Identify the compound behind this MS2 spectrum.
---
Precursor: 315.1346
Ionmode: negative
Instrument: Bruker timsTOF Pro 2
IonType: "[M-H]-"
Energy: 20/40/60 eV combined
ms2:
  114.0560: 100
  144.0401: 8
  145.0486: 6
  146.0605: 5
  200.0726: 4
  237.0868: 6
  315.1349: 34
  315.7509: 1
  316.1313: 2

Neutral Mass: 316.1423
Precursor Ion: C17H19N2O4-
Fragments: 237.0868 C11H13N2O4-; 200.0726 C12H10NO2-; 146.0605 C9H8NO-; 114.0560 C5H8NO2-
Formula: C17H20N2O4
Rdbe: 9
Smiles: O=C(CCC1Cc2ccccc2NC1=O)N1CCCC1C(=O)O
